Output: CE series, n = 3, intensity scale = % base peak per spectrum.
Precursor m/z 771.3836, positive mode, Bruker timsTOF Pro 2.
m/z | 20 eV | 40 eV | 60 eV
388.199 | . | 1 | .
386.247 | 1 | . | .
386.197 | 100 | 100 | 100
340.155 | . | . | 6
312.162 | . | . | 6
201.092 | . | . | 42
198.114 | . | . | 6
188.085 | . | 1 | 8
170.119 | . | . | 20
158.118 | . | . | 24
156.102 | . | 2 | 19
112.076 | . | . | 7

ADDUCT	[2M+H]+
FRAGMENTS	386.197 C22H28NO5+, 201.092 C13H13O2+, 170.119 C9H16NO2+, 158.118 C8H16NO2+, 156.102 C8H14NO2+
FORMULA	C22H27NO5
SMILES	CCOC(=O)C1CCN(C(=O)COc2ccc3oc4c(c3c2)CCCC4)CC1
